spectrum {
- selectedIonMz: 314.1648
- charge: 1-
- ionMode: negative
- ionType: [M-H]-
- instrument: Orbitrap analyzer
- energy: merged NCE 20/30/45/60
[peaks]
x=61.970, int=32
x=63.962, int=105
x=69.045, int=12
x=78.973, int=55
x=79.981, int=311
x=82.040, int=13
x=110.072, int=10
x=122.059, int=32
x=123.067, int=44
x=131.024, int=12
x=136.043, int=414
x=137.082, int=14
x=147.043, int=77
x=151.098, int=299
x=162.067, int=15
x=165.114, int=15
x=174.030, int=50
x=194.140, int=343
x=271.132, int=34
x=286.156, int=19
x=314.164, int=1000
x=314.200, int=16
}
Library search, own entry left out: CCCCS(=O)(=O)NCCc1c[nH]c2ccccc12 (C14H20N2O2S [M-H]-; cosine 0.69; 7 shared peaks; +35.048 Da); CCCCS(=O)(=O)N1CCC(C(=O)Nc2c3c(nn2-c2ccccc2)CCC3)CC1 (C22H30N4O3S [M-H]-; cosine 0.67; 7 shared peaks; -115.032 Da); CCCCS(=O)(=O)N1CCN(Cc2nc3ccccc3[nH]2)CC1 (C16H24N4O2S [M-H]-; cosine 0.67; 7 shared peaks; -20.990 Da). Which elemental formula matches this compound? C13H25N5O2S. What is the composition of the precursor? C13H24N5O2S-. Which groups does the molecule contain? sulfonamide, pyrimidine. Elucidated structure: CCCCS(=O)(=O)NCCNc1cc(NCC)nc(C)n1.
